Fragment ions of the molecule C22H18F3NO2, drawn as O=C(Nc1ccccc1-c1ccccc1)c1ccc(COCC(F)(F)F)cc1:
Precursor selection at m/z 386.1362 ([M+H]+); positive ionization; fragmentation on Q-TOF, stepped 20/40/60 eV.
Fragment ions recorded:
217.0478:1.00 C10H8F3O2+
89.0387:0.38 C7H5+
386.1371:0.37 C22H19F3NO2+
189.0526:0.09 C9H8F3O+
118.0416:0.03 C8H6O+
91.0545:0.02 C7H7+
CCS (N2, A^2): 191.5
